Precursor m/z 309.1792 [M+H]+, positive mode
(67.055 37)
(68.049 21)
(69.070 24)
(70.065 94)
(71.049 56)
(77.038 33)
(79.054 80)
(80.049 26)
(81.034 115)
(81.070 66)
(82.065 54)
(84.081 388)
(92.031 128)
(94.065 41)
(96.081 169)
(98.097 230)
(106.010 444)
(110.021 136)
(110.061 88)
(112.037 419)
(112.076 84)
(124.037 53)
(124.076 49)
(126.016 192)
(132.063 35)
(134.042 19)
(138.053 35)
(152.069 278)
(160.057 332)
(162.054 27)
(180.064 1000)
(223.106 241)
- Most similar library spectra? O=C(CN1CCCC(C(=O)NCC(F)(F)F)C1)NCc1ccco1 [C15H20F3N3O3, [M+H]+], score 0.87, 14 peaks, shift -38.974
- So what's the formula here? C14H23F3N2O2
- Which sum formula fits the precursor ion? C14H24F3N2O2+
- Which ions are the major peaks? 180.064 C7H9F3NO+, 160.057 C7H8F2NO+, 112.037 C3H5F3N+, 106.010 C3H2F2NO+, 84.081 C5H10N+
- Neutral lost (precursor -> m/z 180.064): C7H15NO
- 2D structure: O=C(NCC(F)(F)F)C1CCCN(CCC2CCCO2)C1
- Instrument: Bruker timsTOF Pro 2
- CE: 60 eV
- Collision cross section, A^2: 164.4
